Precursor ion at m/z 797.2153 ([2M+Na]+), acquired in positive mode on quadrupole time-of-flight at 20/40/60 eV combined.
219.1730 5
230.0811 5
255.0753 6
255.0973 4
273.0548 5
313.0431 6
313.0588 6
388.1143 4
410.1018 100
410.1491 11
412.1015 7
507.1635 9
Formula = C20H21NO5S
Smiles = Cc1ccc(S(=O)(=O)Cc2ccc(C(=O)N3CCCC3C(=O)O)cc2)cc1
Name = 1-{4-[(4-methylbenzenesulfonyl)methyl]benzoyl}pyrrolidine-2-carboxylic acid
